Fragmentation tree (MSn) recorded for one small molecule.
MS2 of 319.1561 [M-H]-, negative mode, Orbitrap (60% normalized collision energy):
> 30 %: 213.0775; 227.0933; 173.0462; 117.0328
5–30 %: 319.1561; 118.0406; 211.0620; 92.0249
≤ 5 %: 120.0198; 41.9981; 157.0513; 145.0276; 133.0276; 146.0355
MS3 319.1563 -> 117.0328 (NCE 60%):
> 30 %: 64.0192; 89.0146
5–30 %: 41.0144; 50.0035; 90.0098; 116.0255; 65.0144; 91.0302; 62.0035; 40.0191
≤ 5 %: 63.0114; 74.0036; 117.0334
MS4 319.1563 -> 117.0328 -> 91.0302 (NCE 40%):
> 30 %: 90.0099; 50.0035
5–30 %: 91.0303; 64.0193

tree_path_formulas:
C19H19N4O- -(C13H16NO)-> C6H3N3- -(CN)-> C5H3N2-
formula: C19H20N4O
smiles: CC1CN(C(=O)c2cnc3nc[nH]c3c2)CCC1c1ccccc1
